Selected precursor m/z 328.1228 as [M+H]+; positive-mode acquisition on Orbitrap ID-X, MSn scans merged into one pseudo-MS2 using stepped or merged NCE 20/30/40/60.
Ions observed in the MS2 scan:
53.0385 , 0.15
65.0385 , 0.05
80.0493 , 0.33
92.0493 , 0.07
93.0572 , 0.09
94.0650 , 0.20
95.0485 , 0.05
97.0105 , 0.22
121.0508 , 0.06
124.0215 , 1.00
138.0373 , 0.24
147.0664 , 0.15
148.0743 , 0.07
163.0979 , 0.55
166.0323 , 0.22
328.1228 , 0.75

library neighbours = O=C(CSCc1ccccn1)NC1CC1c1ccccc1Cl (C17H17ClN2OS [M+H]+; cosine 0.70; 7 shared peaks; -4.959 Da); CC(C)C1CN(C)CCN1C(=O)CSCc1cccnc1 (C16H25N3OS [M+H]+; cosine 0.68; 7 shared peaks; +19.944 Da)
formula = C16H17N5OS
fragments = 166.0323 C8H8NOS+, 163.0979 C8H11N4+, 138.0373 C7H8NS+
smiles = CC(C)c1nnc2ccc(SCC(=O)Nc3ccccc3)nn12
